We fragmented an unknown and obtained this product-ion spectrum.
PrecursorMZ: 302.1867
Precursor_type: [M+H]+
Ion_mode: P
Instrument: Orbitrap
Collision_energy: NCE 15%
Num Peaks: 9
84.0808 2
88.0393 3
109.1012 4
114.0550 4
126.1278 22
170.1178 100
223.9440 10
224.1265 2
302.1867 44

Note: [M+H]+ assumed; M = 302.1867 - 1.0073 = 301.1794 Da.
Within 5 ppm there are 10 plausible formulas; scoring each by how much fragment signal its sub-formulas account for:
C17H23N3O2 +1.3 ppm, 92%
C14H24FN3O3 -2.5 ppm, 92%
C15H28NO3P -4.2 ppm, 92%
Fragment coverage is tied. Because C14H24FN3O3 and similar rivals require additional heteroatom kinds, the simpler C17H23N3O2 is chosen (+1.3 ppm; RDBE 8).
Can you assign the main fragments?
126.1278 C8H16N+, loss of C9H8N2O2
109.1012 C8H13+, loss of C9H11N3O2
Substructure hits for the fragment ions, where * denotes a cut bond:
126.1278 *CC1(CC)CCN(*)CC1
The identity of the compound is CCC1(CO)CCN(c2nc(-c3ccc(C)cc3)no2)CC1, formula C17H23N3O2.
